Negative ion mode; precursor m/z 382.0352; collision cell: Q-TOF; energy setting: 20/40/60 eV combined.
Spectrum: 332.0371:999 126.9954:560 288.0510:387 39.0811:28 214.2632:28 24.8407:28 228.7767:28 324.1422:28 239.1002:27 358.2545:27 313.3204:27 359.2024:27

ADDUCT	[M-H]-
NEUTRAL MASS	383.0406
FORMULA	C14H16ClF2NO5S
PRECURSOR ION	C14H15ClF2NO5S-
SMILES	O=C(O)CC1CCCN(S(=O)(=O)c2cc(Cl)ccc2OC(F)F)C1
NAME	2-{1-[5-chloro-2-(difluoromethoxy)benzenesulfonyl]piperidin-3-yl}acetic acid
